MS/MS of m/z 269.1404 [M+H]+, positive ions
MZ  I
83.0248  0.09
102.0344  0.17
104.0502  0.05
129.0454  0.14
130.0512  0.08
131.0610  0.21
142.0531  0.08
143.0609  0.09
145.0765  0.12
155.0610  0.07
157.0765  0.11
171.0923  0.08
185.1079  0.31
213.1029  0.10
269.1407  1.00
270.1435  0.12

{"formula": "C15H16N4O", "fragments": "213.1029 C13H13N2O+; 185.1079 C12H13N2+; 157.0765 C10H9N2+; 145.0765 C9H9N2+; 143.0609 C9H7N2+; 131.0610 C8H7N2+; 129.0454 C8H5N2+; 102.0344 C7H4N+", "smiles": "Cc1noc(C2CCCN(c3ccc(C#N)cc3)C2)n1", "instrument": "Bruker timsTOF Pro 2", "collision_energy": "stepped 20/40/60 eV", "ccs": "172.6"}
